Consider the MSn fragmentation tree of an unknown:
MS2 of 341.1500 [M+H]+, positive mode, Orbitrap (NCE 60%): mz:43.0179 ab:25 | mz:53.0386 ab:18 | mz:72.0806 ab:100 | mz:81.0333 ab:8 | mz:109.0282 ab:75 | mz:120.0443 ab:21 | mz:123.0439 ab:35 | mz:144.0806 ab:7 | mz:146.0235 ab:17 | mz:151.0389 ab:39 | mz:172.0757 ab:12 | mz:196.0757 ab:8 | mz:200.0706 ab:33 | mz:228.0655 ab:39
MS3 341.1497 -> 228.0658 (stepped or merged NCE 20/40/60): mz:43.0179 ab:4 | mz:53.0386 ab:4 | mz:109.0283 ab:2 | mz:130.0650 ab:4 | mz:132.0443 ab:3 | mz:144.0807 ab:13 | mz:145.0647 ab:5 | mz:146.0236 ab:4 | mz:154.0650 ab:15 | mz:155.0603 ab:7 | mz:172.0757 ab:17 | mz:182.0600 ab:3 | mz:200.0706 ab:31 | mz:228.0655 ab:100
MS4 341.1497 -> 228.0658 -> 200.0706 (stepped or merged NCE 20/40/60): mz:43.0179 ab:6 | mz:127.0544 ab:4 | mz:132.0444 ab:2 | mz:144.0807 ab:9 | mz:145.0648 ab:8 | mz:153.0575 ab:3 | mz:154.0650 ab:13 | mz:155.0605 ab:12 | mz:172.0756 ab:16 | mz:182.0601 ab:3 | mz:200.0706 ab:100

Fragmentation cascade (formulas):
C19H21N2O4+ -(C6H11NO)-> C13H10NO3+ -(CO)-> C12H10NO2+
{"formula": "C19H20N2O4", "smiles": "Cc1cc(=O)oc(C)c1C(=O)Nc1ccccc1C(=O)N1CCCC1", "name": "4,6-dimethyl-2-oxo-N-[2-(1-pyrrolidinylcarbonyl)phenyl]-2H-pyran-5-carboxamide"}
